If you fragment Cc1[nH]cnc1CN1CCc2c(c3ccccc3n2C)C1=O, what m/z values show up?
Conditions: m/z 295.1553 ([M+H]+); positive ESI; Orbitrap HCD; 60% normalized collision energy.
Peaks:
**strong [>30%]** 95.0604 [C5H7N2+],158.0966 [C11H12N+],201.1025 [C12H13N2O+]
**medium [5-30%]** 54.0339 [C3H4N+],143.0731 [C10H9N+],144.0809 [C10H10N+],146.0965 [C10H12N+],172.0760 [C11H10NO+],173.1076 [C11H13N2+]
**weak [<5%]** 42.0340 [C2H4N+],172.0998 [C11H12N2+],183.0921 [C12H11N2+]
